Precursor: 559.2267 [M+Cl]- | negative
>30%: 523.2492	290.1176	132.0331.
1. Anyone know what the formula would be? C27H36N6O3S
2. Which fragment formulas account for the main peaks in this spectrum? 523.2492 C27H35N6O3S-
3. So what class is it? Benzene and substituted derivatives / Benzenesulfonamides
4. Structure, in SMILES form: N(c1ccc(OCCN2CCCC2)cc1)c1ncc(C)c(Nc2cccc(S(=O)(=O)NC(C)(C)C)c2)n1
5. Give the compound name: Fedratinib
6. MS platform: Orbitrap ID-X
7. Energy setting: NCE 15/20/60 merged
